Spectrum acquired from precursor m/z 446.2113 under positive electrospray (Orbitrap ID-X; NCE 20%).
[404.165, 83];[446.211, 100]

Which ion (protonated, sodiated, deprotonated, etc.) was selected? [M+H]+
Which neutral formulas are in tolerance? C18H34F2NO7P (-0.2 ppm), C24H24FN7O (+3.1 ppm), C15H36ClN7O2S2 (-4.5 ppm), C23H31F4NOS (-5.0 ppm); 70 CHNOPSFCl formulas within 5 ppm
What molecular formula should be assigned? C24H24FN7O
Label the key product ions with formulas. 404.165 C21H19FN7O+
Chemotaxonomic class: Azoles / Imidazoles
What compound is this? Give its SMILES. Cc1cc(F)c(C(=O)Nc2cccc(-c3nncn3C(C)C)n2)cc1-n1cnc(C2CC2)c1
Common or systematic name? Selonsertib
